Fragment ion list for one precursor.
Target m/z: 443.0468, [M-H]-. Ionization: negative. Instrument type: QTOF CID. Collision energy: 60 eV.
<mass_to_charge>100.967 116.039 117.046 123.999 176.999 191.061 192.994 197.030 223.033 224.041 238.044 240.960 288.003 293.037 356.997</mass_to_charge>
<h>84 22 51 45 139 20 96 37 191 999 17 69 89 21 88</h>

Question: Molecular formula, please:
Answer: C17H15F3N4O3S2
Question: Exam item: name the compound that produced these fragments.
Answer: N-{4-[5-(dimethylamino)-1,3,4-oxadiazol-2-yl]phenyl}-4-[(trifluoromethyl)sulfanyl]benzene-1-sulfonamide
Question: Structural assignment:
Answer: CN(C)c1nnc(-c2ccc(NS(=O)(=O)c3ccc(SC(F)(F)F)cc3)cc2)o1
